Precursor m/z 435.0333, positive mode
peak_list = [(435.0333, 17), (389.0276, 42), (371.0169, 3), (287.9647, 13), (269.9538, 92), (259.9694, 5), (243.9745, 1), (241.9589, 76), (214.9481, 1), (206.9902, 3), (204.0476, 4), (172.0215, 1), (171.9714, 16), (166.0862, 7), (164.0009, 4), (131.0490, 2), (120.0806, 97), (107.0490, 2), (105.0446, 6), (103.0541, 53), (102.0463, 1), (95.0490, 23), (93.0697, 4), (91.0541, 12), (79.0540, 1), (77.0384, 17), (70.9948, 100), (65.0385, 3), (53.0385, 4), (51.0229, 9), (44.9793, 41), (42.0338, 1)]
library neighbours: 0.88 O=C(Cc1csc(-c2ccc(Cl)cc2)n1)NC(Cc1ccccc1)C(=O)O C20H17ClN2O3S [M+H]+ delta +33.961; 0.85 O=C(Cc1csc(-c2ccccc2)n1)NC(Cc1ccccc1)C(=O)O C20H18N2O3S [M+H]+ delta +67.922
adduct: [M+H]+
formula: C20H16Cl2N2O3S
fragments: 269.9538 C11H6Cl2NOS+; 241.9589 C10H6Cl2NS+; 120.0806 C8H10N+
diagnostic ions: 120.0806 = phenylalanine immonium, 91.0541 = benzyl/tropylium, 77.0384 = phenyl
rdbe: 13
smiles: O=C(Cc1csc(-c2c(Cl)cccc2Cl)n1)NC(Cc1ccccc1)C(=O)O
instrument: Orbitrap ID-X, MSn scans merged into one pseudo-MS2
collision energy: stepped or merged NCE 20/30/40/60
